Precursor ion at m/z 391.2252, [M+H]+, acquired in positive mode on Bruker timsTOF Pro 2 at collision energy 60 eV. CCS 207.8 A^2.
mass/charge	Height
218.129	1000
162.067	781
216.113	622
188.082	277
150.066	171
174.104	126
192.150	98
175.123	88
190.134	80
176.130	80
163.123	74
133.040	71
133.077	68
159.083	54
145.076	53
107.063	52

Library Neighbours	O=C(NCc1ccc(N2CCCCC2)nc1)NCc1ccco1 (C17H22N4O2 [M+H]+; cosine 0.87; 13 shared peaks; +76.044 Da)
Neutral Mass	390.2168
Candidate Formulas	C19H35FN2OS2 (+1.1 ppm), C22H26N6O (+2.9 ppm), C21H36ClFOS (+5.1 ppm); 62 CHNOPSFCl formulas within 10 ppm
Formula	C22H26N6O
Fragments	218.129 C12H16N3O+; 216.113 C12H14N3O+; 188.082 C10H10N3O+; 162.067 C8H8N3O+; 150.066 C7H8N3O+
Smiles	Cn1cc(-c2ccccc2)c(NC(=O)NCc2ccnc(N3CCCCC3)c2)n1
